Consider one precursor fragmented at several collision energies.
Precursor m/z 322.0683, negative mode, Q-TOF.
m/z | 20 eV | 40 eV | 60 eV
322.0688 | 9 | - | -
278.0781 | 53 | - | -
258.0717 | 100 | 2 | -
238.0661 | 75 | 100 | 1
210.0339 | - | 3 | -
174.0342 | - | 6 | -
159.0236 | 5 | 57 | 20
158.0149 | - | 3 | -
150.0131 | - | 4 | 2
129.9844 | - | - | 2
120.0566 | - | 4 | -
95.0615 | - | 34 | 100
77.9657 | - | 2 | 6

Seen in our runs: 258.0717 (C10H13FN3O2S-) tops the low-energy scan, 95.0615 (C5H7N2-) tops the high-energy scan.
- which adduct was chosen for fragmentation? [M-H]-
- Can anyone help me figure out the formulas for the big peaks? 278.0781 C10H14F2N3O2S-; 258.0717 C10H13FN3O2S-; 238.0661 C10H12N3O2S-; 159.0236 C5H7N2O2S-; 95.0615 C5H7N2-
- What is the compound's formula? C11H15F2N3O4S
- SMILES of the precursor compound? CCn1cc(S(=O)(=O)N2CCC(F)(F)C(C(=O)O)C2)cn1
- Assigned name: 1-[(1-ethyl-1H-pyrazol-4-yl)sulfonyl]-4,4-difluoropiperidine-3-carboxylic acid
